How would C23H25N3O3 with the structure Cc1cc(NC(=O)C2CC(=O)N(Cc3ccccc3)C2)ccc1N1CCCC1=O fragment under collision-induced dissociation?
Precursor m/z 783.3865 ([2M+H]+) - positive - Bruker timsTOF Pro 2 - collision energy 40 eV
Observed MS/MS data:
strong (>30%): 392.1968 [C23H26N3O3+]
medium (5-30%): 191.1170 [C11H15N2O+]
weak (<5%): 91.0540 [C7H7+] 273.1249 [C15H17N2O3+] 281.1653 [C18H21N2O+]
